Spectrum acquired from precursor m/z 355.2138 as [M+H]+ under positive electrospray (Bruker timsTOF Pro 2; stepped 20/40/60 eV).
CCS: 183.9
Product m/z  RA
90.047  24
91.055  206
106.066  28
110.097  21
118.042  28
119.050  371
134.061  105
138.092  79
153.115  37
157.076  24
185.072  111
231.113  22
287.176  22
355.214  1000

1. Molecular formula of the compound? C20H26N4O2
2. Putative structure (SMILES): CC(C)(C)C1NC(=O)CCC1NC(=O)c1cccc(Cn2ccnc2)c1
